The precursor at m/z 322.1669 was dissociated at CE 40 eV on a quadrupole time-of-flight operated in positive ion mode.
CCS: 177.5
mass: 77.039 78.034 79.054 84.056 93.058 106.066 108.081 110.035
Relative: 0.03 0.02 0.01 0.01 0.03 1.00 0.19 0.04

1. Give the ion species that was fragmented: [M+H]+
2. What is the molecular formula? C18H19N5O
3. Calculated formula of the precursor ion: C18H20N5O+
4. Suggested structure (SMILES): C(=O)(Nc1ccc(C)cc1)Nc1ccn(CCc2ccncc2)n1
